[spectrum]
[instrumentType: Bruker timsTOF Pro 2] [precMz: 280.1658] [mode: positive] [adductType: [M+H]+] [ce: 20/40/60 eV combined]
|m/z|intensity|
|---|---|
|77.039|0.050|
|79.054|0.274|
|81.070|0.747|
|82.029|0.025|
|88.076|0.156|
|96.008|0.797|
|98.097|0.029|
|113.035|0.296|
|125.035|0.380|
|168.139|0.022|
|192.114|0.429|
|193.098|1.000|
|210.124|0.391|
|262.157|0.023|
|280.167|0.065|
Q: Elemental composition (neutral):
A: C14H21N3O3
Q: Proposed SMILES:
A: CCCC(=O)NC1(CNC(=O)c2ccon2)CCCC1
